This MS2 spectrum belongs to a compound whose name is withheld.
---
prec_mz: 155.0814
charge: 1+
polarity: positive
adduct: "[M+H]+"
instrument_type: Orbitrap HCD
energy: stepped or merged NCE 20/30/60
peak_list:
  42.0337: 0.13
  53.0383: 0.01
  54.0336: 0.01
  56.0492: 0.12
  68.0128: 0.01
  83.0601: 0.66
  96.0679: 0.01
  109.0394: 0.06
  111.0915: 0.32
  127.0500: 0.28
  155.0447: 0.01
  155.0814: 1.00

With [M+H]+ as the ion type, we get M = 155.0814 - 1.0073 = 154.0741.
Got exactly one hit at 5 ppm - C7H10N2O2, -0.7 ppm error, RDBE 4.
Candidate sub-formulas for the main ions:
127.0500 C5H7N2O2+, loss of ethylene (C2H4)
111.0915 C6H11N2+, loss of carbon dioxide (CO2)
109.0394 C5H5N2O+, loss of C2H6O
83.0601 C4H7N2+, loss of C3H4O2
Cleaved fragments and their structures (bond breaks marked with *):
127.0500 *n1cc(C(=O)O)c(C)n1
111.0915 *c1cn(CC)nc1C
109.0394 *C(=O)c1cn(*)nc1C
83.0601 *c1cn(*)nc1C
The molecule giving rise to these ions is CCn1cc(C(=O)O)c(C)n1 (C7H10N2O2).
